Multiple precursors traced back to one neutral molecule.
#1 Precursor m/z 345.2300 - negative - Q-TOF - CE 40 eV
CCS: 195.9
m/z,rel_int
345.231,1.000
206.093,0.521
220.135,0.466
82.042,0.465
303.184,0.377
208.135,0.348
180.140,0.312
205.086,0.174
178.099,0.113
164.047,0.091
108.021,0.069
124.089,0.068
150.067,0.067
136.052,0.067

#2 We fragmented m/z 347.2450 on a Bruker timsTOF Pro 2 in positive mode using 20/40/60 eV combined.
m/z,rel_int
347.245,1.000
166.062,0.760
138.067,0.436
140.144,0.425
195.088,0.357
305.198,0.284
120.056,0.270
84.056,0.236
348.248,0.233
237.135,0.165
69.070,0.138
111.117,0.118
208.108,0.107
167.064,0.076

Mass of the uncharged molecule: 346.2373 from 345.2300 as [M-H]-, 346.2377 from 347.2450 as [M+H]+.
formula	C19H30N4O2
fragments	from the [M+H]+ precursor, 305.198 C16H25N4O2+, 195.088 C8H11N4O2+, 166.062 C7H8N3O2+, 140.144 C9H18N+, 138.067 C6H8N3O+
smiles	CC1CCCC(N2CC(C(=O)Nc3ccnn3C(C)C)CC2=O)C1C
